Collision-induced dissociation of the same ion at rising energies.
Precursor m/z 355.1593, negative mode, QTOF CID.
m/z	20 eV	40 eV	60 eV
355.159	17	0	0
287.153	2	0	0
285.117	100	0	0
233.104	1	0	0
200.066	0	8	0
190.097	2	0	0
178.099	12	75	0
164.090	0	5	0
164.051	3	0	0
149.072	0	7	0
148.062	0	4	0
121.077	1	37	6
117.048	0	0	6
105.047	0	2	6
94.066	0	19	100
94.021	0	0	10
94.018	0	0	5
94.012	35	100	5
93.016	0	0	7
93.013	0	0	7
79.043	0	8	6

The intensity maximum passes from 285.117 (C12H15F2N4O2-) at low energy to 94.066 (C6H8N-) at high energy.
adduct: [M-H]-
fragments: 285.117 C12H15F2N4O2-, 178.099 C9H12N3O-, 121.077 C7H9N2-, 94.066 C6H8N-, 94.012 C2H2F2NO-
formula: C16H22F2N4O3
smiles: CNC(=O)C1CN(C(=O)C(F)(F)C2(O)CCC2)CC1c1cnn(C)c1
